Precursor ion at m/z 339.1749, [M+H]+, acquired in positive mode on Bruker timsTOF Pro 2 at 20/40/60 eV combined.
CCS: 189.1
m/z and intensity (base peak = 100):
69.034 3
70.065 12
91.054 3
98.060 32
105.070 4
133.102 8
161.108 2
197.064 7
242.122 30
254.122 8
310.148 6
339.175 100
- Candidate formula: C17H26N2O3S
- SMILES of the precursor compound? CC(C)(C)c1ccc(S(=O)(=O)CCNC(=O)C2CCNC2)cc1
- What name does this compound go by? N-[2-(4-tert-butylbenzenesulfonyl)ethyl]pyrrolidine-3-carboxamide
